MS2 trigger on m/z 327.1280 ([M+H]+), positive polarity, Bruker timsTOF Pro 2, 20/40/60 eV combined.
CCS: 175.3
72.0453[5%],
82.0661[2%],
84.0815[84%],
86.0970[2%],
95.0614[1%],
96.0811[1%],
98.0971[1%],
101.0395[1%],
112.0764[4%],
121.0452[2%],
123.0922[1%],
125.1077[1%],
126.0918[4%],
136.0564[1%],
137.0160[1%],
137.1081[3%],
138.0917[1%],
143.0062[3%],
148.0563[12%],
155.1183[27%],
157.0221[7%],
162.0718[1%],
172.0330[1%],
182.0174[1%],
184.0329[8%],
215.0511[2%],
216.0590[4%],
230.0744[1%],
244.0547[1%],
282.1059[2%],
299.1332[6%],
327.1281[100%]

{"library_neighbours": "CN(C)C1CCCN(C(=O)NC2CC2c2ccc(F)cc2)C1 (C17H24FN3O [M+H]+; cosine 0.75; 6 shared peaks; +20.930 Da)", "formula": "C16H20ClFN2O2", "fragments": "155.1183 C8H15N2O+, 148.0563 C9H7FN+, 84.0815 C5H10N+", "smiles": "O=C1NCCCCC1N1CCOC(c2ccc(F)cc2Cl)C1", "name": "3-[2-(2-chloro-4-fluorophenyl)morpholin-4-yl]azepan-2-one"}
